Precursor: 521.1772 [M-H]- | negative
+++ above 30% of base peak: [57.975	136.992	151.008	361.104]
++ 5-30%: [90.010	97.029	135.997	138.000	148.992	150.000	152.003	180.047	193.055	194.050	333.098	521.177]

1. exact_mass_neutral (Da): 522.1861
2. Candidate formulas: C30H32Cl2N2O2 (+0.8 ppm), C20H35ClN6O4S2 (-1.0 ppm), C23H28F2N6O4S (-3.1 ppm), C17H27F5N6O7 (-3.2 ppm), C15H33Cl2FN10O3S (+5.0 ppm); 218 CHNOPSFCl formulas within 5 ppm
3. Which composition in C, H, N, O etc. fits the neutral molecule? C23H28F2N6O4S
4. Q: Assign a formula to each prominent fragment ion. 97.029 C5H5O2-
5. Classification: Organoheterocyclic compounds / Triazolopyrimidines
6. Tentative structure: CCCSc1nc(NC2CC2c2ccc(F)c(F)c2)c2nnn(C3CC(OCCO)C(O)C3O)c2n1
7. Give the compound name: Ticagrelor
8. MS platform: Orbitrap ID-X, MSn scans merged into one pseudo-MS2
9. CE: merged NCE 20/30/40/60
